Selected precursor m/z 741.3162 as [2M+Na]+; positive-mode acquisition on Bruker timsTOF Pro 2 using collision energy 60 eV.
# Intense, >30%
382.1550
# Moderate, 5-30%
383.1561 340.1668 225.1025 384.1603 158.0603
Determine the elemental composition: C19H22FN3O3
Which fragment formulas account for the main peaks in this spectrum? 225.1025 C14H13N2O+, 158.0603 C10H8NO+
Identify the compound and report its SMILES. n1cc(-c2ccccc2)oc1CN1CC(F)CC1C(=O)N1CCOCC1
Give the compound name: 4-[(2S,4R)-4-fluoro-1-[(5-phenyl-1,3-oxazol-2-yl)methyl]pyrrolidine-2-carbonyl]morpholine
